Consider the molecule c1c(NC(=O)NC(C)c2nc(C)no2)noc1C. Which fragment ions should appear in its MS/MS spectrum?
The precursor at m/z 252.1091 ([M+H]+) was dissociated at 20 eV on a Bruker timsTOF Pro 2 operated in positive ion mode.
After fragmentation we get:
168.0775 2
128.0828 6
125.0357 100
99.0564 6
